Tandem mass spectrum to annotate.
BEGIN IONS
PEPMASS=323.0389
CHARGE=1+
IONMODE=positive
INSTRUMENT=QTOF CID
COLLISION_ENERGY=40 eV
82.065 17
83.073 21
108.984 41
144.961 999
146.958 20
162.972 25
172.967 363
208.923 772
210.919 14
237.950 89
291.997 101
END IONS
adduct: [M+H]+
formula: C12H16Cl2N2O2S
smiles: CNC1CCCN(S(=O)(=O)c2ccc(Cl)c(Cl)c2)C1
name: 1-(3,4-dichlorobenzenesulfonyl)-N-methylpiperidin-3-amine
